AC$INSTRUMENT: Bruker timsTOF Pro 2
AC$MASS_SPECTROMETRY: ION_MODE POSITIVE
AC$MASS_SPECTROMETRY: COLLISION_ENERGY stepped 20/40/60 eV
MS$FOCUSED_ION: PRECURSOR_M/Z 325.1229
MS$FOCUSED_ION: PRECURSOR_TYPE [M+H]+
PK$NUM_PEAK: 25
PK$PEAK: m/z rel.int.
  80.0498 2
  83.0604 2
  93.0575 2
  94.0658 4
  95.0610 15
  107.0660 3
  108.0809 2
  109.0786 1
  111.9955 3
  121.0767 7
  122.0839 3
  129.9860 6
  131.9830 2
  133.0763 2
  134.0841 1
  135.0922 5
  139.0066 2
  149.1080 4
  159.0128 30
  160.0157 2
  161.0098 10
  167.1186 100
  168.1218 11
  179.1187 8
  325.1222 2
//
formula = C15H18ClFN4O
fragments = 179.1187 C10H15N2O+, 167.1186 C9H15N2O+, 159.0128 C6H5ClFN2+
groups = pyridine, pyrazole, aryl fluoride, aryl chloride
smiles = Cn1cc(C2OCCCC2CNc2ncc(Cl)cc2F)cn1
